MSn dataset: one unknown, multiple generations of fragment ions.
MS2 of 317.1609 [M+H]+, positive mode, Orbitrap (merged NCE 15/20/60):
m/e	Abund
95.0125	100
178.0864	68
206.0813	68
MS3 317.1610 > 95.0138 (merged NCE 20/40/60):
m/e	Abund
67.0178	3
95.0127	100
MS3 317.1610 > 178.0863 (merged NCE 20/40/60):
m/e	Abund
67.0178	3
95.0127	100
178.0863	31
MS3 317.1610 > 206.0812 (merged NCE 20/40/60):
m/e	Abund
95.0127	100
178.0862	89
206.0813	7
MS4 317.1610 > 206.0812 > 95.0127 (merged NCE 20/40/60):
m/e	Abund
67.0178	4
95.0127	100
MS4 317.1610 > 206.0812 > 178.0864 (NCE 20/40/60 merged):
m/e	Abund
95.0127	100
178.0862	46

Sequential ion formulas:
C16H21N4O3+ -(C6H9N3O)-> C10H12NO2+
C16H21N4O3+ -(C5H9N3)-> C11H12NO3+ -(C6H9NO)-> C5H3O2+
C16H21N4O3+ -(C5H9N3)-> C11H12NO3+ -(CO)-> C10H12NO2+
formula: C16H20N4O3
smiles: Cn1nccc1CNC(=O)C1CCCCN1C(=O)c1ccco1
